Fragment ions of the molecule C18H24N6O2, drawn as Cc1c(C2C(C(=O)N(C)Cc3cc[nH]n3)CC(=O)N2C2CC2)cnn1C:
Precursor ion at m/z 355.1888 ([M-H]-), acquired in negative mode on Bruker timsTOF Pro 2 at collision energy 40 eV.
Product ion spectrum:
218.0931 5 C11H12N3O2-
161.0710 6 C9H9N2O-
135.0929 7 C8H11N2-
112.0404 100 C5H6NO2-
84.0457 15 C4H6NO-
